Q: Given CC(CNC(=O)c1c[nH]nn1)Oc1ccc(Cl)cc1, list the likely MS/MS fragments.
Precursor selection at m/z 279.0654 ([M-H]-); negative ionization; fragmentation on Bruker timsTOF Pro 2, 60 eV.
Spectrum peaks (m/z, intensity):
strong (>30%): 126.995 [C6H4ClO-]
medium (5-30%): 91.019 [C6H3O-] 93.021 [C3HN4-] 107.037 [C4H3N4-]
weak (<5%): 66.010 [C2N3-] 124.050 [C5H6N3O-]
Collision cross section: 169.6
